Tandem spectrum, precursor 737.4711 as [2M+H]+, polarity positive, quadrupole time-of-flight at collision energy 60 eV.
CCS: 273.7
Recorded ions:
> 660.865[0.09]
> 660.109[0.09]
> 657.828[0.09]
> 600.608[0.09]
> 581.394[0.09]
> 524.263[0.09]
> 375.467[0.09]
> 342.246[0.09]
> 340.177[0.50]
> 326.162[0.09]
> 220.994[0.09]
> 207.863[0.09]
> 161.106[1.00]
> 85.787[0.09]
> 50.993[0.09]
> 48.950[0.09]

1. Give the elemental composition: C20H28N6O
2. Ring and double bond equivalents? 10
3. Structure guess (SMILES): CN1C(=O)CC(CNCc2ccc(N3CCCC3)nc2)C1c1cnn(C)c1
